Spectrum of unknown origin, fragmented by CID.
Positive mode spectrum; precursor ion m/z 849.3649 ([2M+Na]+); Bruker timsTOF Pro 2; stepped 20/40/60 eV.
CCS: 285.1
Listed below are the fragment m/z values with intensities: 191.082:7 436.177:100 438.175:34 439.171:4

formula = C23H28ClN3O2
smiles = CC(=O)N1CCC(NC(=O)CN(c2ccccc2)C(C)c2ccc(Cl)cc2)CC1
name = N-(1-acetylpiperidin-4-yl)-2-{[1-(4-chlorophenyl)ethyl](phenyl)amino}acetamide
